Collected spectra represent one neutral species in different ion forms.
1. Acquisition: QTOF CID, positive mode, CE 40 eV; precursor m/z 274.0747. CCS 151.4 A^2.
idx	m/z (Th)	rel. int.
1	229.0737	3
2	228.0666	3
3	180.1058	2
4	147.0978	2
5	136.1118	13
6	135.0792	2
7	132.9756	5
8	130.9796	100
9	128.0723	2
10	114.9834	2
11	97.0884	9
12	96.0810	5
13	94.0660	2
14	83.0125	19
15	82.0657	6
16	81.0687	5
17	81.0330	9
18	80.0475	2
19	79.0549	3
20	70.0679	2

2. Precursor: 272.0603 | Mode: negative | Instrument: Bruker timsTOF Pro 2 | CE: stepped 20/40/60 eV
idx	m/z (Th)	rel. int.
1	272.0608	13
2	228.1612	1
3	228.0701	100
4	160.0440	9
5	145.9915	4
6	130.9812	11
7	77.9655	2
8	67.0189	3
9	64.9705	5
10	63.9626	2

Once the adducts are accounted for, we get 273.0674 from 274.0747 as [M+H]+; 273.0676 from 272.0603 as [M-H]-.
Elemental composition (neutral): C11H15NO5S. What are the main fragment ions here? from the [M-H]- precursor, 228.0701 C10H14NO3S-; 160.0440 C6H10NO2S-; 145.9915 C4H4NO3S-; 130.9812 C4H3O3S-; 64.9705 HO2S-. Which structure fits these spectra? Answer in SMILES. S(=O)(=O)(c1ccoc1)N1CC(C)CC(C(=O)O)C1.
